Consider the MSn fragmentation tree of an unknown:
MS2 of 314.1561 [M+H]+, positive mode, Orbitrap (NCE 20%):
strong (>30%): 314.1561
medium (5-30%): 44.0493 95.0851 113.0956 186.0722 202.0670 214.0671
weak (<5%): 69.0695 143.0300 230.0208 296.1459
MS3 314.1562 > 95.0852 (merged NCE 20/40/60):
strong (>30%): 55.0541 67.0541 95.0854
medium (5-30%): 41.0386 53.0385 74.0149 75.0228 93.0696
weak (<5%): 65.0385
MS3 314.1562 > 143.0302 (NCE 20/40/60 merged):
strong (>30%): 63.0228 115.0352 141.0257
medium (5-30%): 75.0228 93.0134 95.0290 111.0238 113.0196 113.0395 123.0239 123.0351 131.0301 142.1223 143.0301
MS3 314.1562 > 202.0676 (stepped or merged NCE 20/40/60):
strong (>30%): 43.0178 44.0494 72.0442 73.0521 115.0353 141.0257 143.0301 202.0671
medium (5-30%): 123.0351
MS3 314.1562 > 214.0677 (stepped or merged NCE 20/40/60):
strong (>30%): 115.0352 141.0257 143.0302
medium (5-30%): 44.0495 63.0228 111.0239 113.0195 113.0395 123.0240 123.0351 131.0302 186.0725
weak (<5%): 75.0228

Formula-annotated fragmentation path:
C16H22F2NO3+ -(C9H11F2NO3)-> C7H11+
C16H22F2NO3+ -(C9H17NO2)-> C7H5F2O+
C16H22F2NO3+ -(C7H12O)-> C9H10F2NO2+
C16H22F2NO3+ -(C6H12O)-> C10H10F2NO2+
1. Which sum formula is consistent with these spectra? C16H21F2NO3
2. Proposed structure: CN(CC1(C)CCOCC1)C(=O)COc1ccc(F)c(F)c1
3. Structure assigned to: 2-(3,4-difluorophenoxy)-N-methyl-N-[(4-methyloxan-4-yl)methyl]acetamide
